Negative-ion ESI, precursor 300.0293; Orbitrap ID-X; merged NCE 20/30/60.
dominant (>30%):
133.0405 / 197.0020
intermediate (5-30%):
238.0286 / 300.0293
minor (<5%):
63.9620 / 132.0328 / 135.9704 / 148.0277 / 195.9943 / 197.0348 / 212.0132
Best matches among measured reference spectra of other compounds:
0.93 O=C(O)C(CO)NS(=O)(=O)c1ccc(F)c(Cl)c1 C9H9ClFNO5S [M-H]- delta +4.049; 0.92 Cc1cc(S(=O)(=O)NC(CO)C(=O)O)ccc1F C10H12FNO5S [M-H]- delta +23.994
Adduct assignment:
[M-H]-
Formulas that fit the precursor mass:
C10H11N3O6S (-0.9 ppm), C6H7F4N7OS (-1.0 ppm), C8H5F2N7O4 (-1.8 ppm), C9H6F3N7S (+2.7 ppm), C18H7NO4 (-3.1 ppm); 31 CHNOPSFCl formulas within 5 ppm
What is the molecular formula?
C10H11N3O6S
What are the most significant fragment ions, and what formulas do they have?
238.0286 C9H8N3O3S-; 197.0020 C7H5N2O3S-; 133.0405 C7H5N2O-; 132.0328 C7H4N2O-
2D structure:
O=C(O)C(CO)NS(=O)(=O)c1ccc2[nH]c(=O)[nH]c2c1
